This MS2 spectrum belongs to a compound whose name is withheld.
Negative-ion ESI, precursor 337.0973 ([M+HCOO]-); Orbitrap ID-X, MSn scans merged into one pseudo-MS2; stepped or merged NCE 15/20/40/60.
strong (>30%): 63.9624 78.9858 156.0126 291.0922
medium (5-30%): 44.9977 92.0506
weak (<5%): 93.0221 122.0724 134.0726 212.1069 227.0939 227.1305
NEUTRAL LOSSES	CH2O2 (formic acid from the adduct) to 291.0922
FORMULA	C13H16N4O2S
SMILES	c1c(CC)ncnc1NCc1ccc(S(C)(=O)=O)nc1
